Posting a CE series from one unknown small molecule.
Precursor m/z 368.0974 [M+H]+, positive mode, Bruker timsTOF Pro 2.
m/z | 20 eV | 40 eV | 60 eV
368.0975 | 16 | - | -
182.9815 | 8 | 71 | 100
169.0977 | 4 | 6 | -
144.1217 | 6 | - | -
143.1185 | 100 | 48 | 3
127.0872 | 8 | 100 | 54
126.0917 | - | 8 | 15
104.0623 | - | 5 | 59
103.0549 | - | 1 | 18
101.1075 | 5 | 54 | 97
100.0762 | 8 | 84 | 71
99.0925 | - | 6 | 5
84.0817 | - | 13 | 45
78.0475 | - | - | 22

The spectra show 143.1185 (C7H15N2O+) as the strongest signal at low energy, with 182.9815 (C8H8Br+) taking its place at high energy.
Fragment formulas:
182.9815 C8H8Br+; 143.1185 C7H15N2O+; 127.0872 C6H11N2O+; 126.0917 C7H12NO+; 104.0623 C8H8+; 103.0549 C8H7+; 101.1075 C5H13N2+; 100.0762 C5H10NO+
State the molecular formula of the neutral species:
C16H22BrN3O2
Molecular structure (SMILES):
CC(=O)N1CCCN(C(=O)NCc2cc(C)ccc2Br)CC1
